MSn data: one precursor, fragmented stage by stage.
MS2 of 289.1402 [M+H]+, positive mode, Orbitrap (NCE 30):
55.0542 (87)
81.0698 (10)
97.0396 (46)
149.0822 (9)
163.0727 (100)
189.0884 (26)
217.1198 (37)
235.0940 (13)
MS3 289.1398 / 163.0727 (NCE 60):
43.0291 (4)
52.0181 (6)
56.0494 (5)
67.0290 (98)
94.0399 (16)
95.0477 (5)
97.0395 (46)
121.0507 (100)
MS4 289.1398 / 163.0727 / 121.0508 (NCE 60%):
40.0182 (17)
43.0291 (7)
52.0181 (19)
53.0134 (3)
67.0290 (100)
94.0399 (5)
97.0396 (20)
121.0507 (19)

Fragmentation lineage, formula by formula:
C13H17N6O2+, minus C7H10O2 gives C6H7N6+, minus CH2N2 gives C5H5N4+
Question: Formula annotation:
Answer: C13H16N6O2
Question: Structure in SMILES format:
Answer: CC(OCC1CC1)C(=O)Nc1ncnn1-c1ncccn1
